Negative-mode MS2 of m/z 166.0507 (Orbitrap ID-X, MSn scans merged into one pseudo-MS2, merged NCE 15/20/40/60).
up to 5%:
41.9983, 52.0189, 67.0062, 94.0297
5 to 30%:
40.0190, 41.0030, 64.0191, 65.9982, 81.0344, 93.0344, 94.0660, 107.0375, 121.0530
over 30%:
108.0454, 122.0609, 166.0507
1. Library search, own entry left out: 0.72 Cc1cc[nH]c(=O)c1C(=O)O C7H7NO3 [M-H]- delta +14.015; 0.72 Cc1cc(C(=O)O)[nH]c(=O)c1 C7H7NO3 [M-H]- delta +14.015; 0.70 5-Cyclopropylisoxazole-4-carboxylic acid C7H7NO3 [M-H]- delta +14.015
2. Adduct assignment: [M-H]-
3. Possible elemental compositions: C6H11F2NS (-0.3 ppm), C8H9NO3 (-1.6 ppm)
4. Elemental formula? C8H9NO3
5. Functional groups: carboxylic acid
6. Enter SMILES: Cc1noc(C2CC2)c1C(=O)O
